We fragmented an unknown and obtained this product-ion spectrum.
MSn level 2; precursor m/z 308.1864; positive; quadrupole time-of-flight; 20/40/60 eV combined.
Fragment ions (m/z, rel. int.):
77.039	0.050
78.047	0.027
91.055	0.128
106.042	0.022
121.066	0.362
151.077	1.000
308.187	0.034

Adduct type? [M+H]+. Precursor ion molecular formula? C17H26NO4+. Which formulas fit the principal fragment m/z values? 151.077 C9H11O2+, 121.066 C8H9O+, 91.055 C7H7+, 77.039 C6H5+. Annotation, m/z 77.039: C6H5+. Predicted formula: C17H25NO4. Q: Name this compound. N-[(2,4-dimethoxyphenyl)methyl]-N,2-dimethyloxane-3-carboxamide. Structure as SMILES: COc1ccc(CN(C)C(=O)C2CCCOC2C)c(OC)c1.
